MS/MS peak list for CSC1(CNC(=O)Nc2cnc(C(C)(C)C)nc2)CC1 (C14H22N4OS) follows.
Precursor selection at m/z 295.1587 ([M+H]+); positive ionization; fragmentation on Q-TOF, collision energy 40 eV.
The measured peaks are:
112.051 (2), 122.036 (5, C5H4N3O+), 137.072 (4), 137.095 (8), 148.052 (3), 152.119 (15, C8H14N3+), 162.067 (5, C8H8N3O+), 163.075 (23, C8H9N3O+), 178.099 (100, C9H12N3O+)
